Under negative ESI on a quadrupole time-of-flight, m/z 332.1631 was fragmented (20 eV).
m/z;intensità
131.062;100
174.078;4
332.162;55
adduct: [M-H]-
neutral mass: 333.1702
formula: C18H19N7
name: N-[2-(2-methyl-1H-1,3-benzodiazol-1-yl)ethyl]-6-(3-methyl-1H-pyrazol-1-yl)pyridazin-3-amine
smiles: Cc1ccn(-c2ccc(NCCn3c(C)nc4ccccc43)nn2)n1
